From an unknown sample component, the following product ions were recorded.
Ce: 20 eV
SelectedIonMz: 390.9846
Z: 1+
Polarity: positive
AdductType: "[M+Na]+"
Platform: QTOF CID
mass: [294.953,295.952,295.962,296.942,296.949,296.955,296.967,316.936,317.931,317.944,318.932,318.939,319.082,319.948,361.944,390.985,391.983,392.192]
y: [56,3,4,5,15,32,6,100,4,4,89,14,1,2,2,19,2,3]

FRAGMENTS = 316.936 C11H7BrN2NaOS+; 295.962 C11H9BrN2OS+; 294.953 C11H8BrN2OS+
FORMULA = C13H13BrN4O2S
GROUPS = amide; imide; urea; thioether; benzene ring; imidazole; aryl bromide
SMILES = CNC(=O)NC(=O)CSc1nccn1-c1ccc(Br)cc1
